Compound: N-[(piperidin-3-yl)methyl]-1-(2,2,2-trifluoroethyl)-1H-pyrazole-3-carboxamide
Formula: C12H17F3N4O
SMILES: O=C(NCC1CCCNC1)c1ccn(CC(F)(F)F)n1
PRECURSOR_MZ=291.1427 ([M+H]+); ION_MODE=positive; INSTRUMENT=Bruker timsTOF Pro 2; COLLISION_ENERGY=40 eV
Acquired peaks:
STRONG (>30%) | 177.028 [C6H4F3N2O+]
MEDIUM (5-30%) | 98.097 [C6H12N+], 179.043 [C6H6F3N2O+]
WEAK (<5%) | 291.144 [C12H18F3N4O+], 163.048, 274.117 [C12H15F3N3O+], 96.081 [C6H10N+], 190.059 [C7H7F3N3+]
